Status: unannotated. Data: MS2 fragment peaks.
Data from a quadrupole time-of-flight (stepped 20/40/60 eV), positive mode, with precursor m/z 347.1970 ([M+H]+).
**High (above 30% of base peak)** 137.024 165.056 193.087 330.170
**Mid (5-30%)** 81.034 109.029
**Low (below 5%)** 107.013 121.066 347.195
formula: C19H26N2O4
smiles: CCOc1ccc(C(=O)NC2C3CCC(C3)C2C(N)=O)cc1OCC
name: 3-(3,4-diethoxybenzamido)bicyclo[2.2.1]heptane-2-carboxamide
